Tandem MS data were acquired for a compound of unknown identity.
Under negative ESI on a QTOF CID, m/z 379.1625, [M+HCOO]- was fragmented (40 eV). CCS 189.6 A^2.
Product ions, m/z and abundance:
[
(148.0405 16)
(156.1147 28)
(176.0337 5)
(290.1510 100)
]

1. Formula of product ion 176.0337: C9H6NO3-
2. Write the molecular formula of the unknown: C16H22N4O4
3. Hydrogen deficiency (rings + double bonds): 8
4. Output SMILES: NC(=O)NCC1CCCN(C(=O)NCc2ccc3c(c2)OCO3)C1
